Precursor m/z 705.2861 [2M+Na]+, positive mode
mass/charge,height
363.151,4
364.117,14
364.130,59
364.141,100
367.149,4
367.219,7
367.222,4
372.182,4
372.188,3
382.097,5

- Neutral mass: 341.1488
- State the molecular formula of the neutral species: C17H19N5O3
- Which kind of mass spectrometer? Bruker timsTOF Pro 2
- Energy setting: 20 eV
- Collision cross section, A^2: 267.6
